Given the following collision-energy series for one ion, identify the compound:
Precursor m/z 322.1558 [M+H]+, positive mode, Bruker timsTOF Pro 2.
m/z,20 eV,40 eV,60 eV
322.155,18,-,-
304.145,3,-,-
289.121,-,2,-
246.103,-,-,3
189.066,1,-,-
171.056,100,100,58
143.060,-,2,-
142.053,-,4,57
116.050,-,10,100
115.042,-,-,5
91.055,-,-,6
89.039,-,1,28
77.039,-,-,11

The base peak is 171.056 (C10H7N2O+) when the collision energy is low and 116.050 (C8H6N+) when it is high.
{"formula": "C19H19N3O2", "smiles": "COc1cc(C)c(NC(=O)c2ccn(-c3ccccc3)n2)cc1C"}
